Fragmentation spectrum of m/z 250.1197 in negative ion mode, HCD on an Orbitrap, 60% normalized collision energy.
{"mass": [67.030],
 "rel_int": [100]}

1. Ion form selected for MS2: [M-H]-
2. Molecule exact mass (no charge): 251.1270
3. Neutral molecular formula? C12H17N3O3
4. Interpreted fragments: 67.030 C3H3N2-
5. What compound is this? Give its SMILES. O=C(O)CC1CCCN1C(=O)CCn1cccn1
6. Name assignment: 2-{1-[3-(1H-pyrazol-1-yl)propanoyl]pyrrolidin-2-yl}acetic acid
